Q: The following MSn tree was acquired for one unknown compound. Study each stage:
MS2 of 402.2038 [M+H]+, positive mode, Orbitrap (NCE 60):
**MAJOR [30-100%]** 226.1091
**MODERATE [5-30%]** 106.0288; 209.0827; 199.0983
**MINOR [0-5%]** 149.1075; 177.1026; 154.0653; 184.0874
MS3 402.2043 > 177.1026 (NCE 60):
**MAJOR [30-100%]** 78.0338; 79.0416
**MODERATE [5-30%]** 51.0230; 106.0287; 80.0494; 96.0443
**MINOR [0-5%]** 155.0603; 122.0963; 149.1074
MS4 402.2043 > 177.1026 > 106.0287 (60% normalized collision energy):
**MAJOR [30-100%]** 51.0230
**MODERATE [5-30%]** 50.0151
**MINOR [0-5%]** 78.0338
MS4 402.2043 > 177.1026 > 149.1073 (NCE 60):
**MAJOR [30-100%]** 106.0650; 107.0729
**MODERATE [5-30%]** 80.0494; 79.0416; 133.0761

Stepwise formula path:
C22H24N7O+ -(C12H11N5)-> C10H13N2O+ -(C4H9N)-> C6H4NO+
C22H24N7O+ -(C12H11N5)-> C10H13N2O+ -(CO)-> C9H13N2+
1. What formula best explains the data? C22H23N7O
2. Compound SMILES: Cc1ccc(-c2nn(C(C)(C)CNC(=O)c3ccncc3)c3ncnc(N)c23)cc1
